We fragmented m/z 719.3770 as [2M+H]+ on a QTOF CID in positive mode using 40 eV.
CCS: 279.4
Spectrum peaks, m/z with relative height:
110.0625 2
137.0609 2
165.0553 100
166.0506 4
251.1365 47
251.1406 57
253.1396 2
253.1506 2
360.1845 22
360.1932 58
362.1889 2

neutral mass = 359.1845
formula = C19H25N3O4
fragments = 360.1932 C19H26N3O4+; 251.1406 C13H19N2O3+; 166.0506 C8H8NO3+; 165.0553 C9H9O3+
smiles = COc1ccc(C(=O)N2CCN(Cc3c(C)noc3C)CC2)cc1OC
